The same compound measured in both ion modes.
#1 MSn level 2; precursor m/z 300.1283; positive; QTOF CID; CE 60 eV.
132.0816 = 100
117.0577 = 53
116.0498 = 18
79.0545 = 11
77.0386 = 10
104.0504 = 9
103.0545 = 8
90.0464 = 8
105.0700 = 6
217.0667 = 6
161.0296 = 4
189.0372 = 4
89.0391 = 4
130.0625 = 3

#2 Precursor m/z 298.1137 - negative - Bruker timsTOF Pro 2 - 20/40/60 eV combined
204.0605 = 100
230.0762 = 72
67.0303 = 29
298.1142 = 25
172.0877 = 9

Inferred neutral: 299.1210 from 300.1283 as [M+H]+, 299.1210 from 298.1137 as [M-H]-
Which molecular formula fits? C15H17N5S
Annotated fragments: from the [M-H]- precursor, 230.0762 C12H12N3S-; 204.0605 C10H10N3S-; 172.0877 C10H10N3-; 67.0303 C3H3N2-
Write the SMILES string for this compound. CCc1ccc(-c2nnc(SCCn3ccnc3)[nH]2)cc1
